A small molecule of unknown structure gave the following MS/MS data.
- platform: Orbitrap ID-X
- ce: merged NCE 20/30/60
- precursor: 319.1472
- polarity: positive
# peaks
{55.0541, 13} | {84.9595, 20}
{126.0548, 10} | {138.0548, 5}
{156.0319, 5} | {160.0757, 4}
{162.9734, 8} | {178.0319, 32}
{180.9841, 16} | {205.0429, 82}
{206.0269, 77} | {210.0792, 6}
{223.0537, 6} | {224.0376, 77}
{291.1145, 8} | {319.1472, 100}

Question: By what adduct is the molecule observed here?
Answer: [M+H]+
Question: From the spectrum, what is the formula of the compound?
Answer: C17H22N2O2S
Question: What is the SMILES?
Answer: Cc1sc2ccn(C)c(=O)c2c1C(=O)NC1CCCCCC1
Question: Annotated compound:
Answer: N-CYCLOHEPTYL-2,5-DIMETHYL-4-OXO-4H,5H-THIENO[3,2-C]PYRIDINE-3-CARBOXAMIDE
